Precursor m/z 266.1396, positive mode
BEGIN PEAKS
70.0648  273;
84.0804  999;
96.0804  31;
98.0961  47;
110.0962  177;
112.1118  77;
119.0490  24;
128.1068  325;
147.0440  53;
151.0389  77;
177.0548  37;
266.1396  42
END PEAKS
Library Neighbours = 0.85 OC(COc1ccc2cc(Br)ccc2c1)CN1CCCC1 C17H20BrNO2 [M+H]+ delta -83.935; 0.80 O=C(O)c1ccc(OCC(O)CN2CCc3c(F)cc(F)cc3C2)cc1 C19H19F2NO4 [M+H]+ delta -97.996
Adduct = [M+H]+
Formula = C14H19NO4
Smiles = c1c(OCC(O)CN2CCCC2)ccc2c1OCO2
Instrument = Orbitrap ID-X
Collision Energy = 45% (normalized)
